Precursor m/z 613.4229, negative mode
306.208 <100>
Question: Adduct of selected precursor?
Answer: [2M-H]-
Question: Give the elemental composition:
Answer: C18H29NO3
Question: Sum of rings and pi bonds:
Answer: 5
Question: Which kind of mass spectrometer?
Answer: Bruker timsTOF Pro 2
Question: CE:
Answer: 20 eV
Question: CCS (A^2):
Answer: 250.6
